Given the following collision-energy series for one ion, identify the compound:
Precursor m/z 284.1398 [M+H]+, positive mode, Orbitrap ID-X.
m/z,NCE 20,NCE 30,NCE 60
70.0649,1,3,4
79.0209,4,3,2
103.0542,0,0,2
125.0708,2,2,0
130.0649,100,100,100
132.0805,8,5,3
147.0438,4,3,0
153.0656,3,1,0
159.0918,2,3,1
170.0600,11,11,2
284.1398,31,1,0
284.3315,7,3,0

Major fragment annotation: 170.0600 C11H8NO+, 130.0649 C9H8N+
Proposed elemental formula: C16H17N3O2
Class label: Carboxylic acids and derivatives / Amino acids, peptides, and analogues
Inferred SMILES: O=C1NC(Cc2c[nH]c3ccccc23)C(=O)N2CCCC12
